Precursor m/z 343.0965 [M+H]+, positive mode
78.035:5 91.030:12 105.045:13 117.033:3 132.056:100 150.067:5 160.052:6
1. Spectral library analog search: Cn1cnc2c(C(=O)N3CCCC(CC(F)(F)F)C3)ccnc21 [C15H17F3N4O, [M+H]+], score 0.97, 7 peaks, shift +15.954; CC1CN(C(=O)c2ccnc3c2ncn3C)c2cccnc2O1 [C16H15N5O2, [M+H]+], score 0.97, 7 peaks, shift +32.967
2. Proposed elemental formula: C17H15ClN4O2
3. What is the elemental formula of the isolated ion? C17H16ClN4O2+
4. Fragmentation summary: 132.056 C7H6N3+
5. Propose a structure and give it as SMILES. CC1CN(C(=O)c2ccnc3c2ncn3C)c2cccc(Cl)c2O1
6. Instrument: Bruker timsTOF Pro 2
7. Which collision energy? 60 eV
8. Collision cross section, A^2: 179.1
